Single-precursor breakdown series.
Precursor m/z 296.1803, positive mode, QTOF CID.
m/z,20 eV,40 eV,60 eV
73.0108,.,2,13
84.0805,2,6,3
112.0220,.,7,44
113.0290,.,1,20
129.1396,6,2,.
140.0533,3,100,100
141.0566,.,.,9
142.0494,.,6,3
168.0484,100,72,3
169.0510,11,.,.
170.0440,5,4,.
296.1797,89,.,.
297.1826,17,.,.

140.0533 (C7H10NS+) becomes the base peak at high energy, while 168.0484 (C8H10NOS+) holds that role at low energy.
1. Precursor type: [M+H]+
2. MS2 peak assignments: 168.0484 C8H10NOS+, 140.0533 C7H10NS+, 112.0220 C5H6NS+
3. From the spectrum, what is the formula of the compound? C15H25N3OS
4. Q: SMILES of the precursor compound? Cc1csc(CCCC(=O)N2CCC(N(C)C)CC2)n1
